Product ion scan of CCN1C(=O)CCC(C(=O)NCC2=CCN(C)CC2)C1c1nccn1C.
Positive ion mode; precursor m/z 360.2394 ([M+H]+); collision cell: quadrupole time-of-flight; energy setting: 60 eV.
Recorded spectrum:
95.061 35, 121.077 99, 133.077 70, 135.092 100, 152.071 25
161.072 33, 163.087 57, 189.067 25
CCS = 180.7
